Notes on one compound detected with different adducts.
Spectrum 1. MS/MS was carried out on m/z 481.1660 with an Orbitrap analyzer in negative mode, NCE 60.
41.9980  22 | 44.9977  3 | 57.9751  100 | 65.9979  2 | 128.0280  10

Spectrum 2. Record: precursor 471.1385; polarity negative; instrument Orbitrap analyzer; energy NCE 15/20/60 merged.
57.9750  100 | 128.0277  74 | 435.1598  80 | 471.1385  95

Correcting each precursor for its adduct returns 436.1678 from 481.1660 as [M+HCOO]-, 436.1691 from 471.1385 as [M+Cl]-.
FORMULA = C22H24N6O2S
FRAGMENTS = from the [M+HCOO]- precursor, 41.9980 CNO-
SMILES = CC1CCCN(c2nn3c(C(=O)NCCc4c[nH]c5ccccc45)cc(=O)nc3s2)C1
